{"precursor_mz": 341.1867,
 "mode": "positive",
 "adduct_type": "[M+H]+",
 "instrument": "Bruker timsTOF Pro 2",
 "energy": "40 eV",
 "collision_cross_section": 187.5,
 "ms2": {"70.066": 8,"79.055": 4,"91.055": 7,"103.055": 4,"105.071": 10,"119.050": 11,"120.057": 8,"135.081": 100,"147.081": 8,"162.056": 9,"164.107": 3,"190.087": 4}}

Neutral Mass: 340.1787
Precursor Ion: C20H25N2O3+
Fragments: 162.056 C9H8NO2+; 135.081 C9H11O+; 120.057 C8H8O+; 119.050 C8H7O+; 105.071 C8H9+
Diagnostic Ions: 91.055 = benzyl/tropylium, 70.066 = pyrrolinium (proline/pyrrolidine immonium)
Formula: C20H24N2O3
Rdbe: 10
Groups: methoxy; urea; benzene ring; pyrrolidine
Smiles: COc1cc(CNC(=O)N2CCC(Oc3ccccc3)C2)ccc1C
Name: (3S)-N-[(3-methoxy-4-methylphenyl)methyl]-3-phenoxypyrrolidine-1-carboxamide
